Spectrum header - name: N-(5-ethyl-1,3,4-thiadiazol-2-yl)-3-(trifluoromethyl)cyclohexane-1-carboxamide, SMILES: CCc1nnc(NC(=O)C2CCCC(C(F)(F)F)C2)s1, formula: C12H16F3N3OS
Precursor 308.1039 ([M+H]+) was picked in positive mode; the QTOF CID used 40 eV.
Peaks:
130.0439 100 C4H8N3S+
131.0669 19 C7H9F2+
111.0608 12 C7H8F+
75.0016 9
113.0172 5 C4H5N2S+
132.0397 5
151.0732 4 C7H10F3+
109.0451 3 C7H6F+
88.0221 3
